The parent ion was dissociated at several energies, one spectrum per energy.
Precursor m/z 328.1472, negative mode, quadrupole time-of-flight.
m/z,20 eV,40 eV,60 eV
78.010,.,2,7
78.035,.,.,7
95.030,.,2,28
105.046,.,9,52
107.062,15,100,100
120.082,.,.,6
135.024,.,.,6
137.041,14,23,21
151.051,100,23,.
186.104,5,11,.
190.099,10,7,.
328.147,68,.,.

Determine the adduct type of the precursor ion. [M-H]-. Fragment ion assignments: 186.104 C11H12N3-, 151.051 C7H7N2O2-, 137.041 C8H6FO-, 105.046 C6H5N2-, 95.030 C6H4F-. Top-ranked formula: C18H20FN3O2. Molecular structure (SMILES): CC1CN(C(=O)c2n[nH]c3c2CCC3)CC(c2ccc(F)cc2)O1.
